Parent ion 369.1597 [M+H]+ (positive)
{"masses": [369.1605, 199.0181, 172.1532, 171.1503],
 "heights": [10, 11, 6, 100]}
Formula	C16H24N4O4S
Smiles	CS(=O)(=O)c1ccc(NC(=O)N2CCN(CC3CCCO3)CC2)cn1
Instrument	Bruker timsTOF Pro 2
Collision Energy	20 eV
Ccs	186.9
